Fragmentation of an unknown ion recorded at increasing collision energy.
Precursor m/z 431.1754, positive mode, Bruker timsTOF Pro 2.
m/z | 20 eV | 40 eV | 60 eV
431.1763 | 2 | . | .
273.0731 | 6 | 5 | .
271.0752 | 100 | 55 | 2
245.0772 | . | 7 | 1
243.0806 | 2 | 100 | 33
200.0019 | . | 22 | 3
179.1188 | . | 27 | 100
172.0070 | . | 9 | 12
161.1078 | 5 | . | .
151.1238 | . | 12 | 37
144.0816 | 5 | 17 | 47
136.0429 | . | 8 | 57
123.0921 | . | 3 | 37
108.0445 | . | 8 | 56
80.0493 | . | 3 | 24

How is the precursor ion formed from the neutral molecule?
[M+H]+
MS2 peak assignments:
200.0019 C7H6NO4S+; 172.0070 C6H6NO3S+; 144.0816 C10H10N+; 136.0429 C4H10NO2S+; 123.0921 C7H11N2+; 108.0445 C6H6NO+; 80.0493 C5H6N+
Formula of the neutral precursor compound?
C21H26N4O4S
Structure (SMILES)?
N(CCc1c[nH]c2ccccc12)C(=O)Cn1cc(S(=O)(=O)N(CC)CC)ccc1=O
